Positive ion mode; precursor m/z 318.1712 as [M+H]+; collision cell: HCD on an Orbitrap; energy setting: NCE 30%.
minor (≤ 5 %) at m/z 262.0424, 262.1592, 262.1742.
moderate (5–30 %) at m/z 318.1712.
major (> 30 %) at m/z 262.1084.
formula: C19H19N5
smiles: CC(C)(C)n1nc(-c2cccc3ccccc23)c2c(N)ncnc21
